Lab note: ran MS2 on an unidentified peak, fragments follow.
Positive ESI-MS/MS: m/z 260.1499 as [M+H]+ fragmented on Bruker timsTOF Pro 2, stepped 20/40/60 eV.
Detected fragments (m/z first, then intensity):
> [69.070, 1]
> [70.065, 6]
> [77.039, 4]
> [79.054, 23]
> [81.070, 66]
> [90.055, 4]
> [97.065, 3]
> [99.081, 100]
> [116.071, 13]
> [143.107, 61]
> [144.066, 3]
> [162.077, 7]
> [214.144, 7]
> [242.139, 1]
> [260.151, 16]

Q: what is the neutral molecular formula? C12H21NO5. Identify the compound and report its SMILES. CC(NC(=O)C(C)OCC1CCCCO1)C(=O)O.
